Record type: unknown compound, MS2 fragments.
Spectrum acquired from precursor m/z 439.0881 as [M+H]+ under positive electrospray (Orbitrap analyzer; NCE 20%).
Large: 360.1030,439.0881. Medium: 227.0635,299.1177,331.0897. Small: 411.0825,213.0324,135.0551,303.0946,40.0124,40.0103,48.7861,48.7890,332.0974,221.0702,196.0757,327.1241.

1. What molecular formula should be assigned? C21H18N4O3S2
2. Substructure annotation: sulfonamide; benzene ring; furan; thiophene; pyrazole
3. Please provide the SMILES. CS(=O)(=O)N1N=C(c2ccco2)CC1c1cn(-c2ccccc2)nc1-c1cccs1
